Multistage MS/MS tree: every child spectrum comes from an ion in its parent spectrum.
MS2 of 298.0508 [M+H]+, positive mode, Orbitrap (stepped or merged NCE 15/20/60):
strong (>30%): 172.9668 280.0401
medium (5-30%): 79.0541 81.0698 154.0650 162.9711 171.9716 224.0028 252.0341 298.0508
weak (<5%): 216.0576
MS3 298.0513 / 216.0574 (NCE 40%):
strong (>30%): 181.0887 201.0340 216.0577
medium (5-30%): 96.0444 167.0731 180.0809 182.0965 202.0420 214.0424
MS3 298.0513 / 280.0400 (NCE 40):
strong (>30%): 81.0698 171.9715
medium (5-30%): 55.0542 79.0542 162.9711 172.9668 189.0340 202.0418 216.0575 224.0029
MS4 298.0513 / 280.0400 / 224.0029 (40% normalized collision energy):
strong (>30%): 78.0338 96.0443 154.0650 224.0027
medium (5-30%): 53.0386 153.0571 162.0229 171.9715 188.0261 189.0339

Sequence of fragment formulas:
C13H14Cl2N3O+, minus H2O gives C13H12Cl2N3+, minus C2H4N2 gives C11H8Cl2N+
Formula: C13H13Cl2N3O
Smiles: c1c(CC2(O)CCC2)nnn1-c1ccc(Cl)c(Cl)c1
